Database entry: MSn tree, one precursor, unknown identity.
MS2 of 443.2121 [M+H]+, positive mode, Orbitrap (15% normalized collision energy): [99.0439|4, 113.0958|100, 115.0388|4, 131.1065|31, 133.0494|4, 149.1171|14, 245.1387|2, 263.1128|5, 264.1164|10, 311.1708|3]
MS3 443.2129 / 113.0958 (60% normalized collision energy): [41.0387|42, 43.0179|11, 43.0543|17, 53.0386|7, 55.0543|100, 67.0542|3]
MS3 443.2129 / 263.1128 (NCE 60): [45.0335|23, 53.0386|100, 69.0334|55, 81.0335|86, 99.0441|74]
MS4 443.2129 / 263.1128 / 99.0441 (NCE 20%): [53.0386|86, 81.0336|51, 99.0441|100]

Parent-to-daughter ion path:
C18H35O12+, minus C11H22O11 gives C7H13O+
C18H35O12+, minus C7H16O5 gives C11H19O7+, minus C6H12O5 gives C5H7O2+
{"formula": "C18H34O12", "smiles": "CC(C)C(O)(CO)CCOC1OC(COC2OCC(O)(CO)C2O)C(O)C(O)C1O"}
